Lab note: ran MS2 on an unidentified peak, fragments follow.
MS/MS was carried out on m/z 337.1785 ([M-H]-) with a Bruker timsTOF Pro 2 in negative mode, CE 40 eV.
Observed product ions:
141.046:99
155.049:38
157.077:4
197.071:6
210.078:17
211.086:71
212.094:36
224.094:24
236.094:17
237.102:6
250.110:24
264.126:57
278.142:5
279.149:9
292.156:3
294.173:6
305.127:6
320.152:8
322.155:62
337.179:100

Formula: C18H22N6O
Smiles: Cn1c(-c2c[nH]c3ccccc23)nnc1N1CCCC(CC(N)=O)C1
